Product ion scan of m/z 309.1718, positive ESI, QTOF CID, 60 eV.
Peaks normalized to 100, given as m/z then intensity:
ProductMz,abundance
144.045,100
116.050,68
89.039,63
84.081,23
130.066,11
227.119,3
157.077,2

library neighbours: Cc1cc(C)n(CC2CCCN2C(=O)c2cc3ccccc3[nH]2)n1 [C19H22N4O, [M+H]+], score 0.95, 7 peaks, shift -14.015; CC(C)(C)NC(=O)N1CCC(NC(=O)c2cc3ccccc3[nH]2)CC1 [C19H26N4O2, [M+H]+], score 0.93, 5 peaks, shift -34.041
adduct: [M+H]+
formula: C18H20N4O
smiles: Cc1cnn(CC2CCCN2C(=O)c2cc3ccccc3[nH]2)c1
